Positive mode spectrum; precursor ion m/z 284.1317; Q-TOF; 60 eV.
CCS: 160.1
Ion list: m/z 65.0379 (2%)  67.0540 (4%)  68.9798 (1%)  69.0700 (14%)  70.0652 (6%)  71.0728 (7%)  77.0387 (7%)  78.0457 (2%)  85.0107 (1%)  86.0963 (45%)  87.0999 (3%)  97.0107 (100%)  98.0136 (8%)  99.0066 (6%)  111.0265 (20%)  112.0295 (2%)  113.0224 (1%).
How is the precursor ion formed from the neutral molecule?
[M+H]+
Empirical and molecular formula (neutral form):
C14H21NO3S
Proposed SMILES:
O=C(OC)C(NC(=O)CCc1ccsc1)C(C)(C)C
